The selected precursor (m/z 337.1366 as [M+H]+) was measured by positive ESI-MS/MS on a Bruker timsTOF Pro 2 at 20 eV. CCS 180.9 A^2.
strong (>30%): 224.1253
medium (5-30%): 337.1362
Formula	C17H18F2N2O3
Precursor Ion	C17H19F2N2O3+
Rdbe	9
Smiles	c1(F)cccc(F)c1CC1CCN(Cc2nc(C(=O)O)co2)CC1
